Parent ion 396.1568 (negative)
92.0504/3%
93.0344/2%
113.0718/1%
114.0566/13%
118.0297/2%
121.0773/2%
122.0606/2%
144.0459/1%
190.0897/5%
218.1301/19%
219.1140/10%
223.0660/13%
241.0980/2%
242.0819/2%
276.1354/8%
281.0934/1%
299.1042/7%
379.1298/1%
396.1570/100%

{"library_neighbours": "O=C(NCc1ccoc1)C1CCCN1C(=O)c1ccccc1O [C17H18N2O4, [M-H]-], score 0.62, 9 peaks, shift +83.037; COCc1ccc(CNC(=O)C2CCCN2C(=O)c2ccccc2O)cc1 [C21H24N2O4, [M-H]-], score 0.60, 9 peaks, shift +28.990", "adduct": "[M-H]-", "candidate_formulas": "C21H23N3O5 (+0.8 ppm), C14H28N3O8P (+6.7 ppm), C13H24FN5O8 (+8.0 ppm), C15H29Cl2F4N3 (-8.5 ppm); 108 CHNOPSFCl formulas within 10 ppm", "formula": "C21H23N3O5", "name": "N-{[3-(carbamoylmethoxy)phenyl]methyl}-1-(2-hydroxybenzoyl)pyrrolidine-2-carboxamide", "smiles": "NC(=O)COc1cccc(CNC(=O)C2CCCN2C(=O)c2ccccc2O)c1", "instrument": "Bruker timsTOF Pro 2", "collision_energy": "20/40/60 eV combined", "ccs": "191.4"}
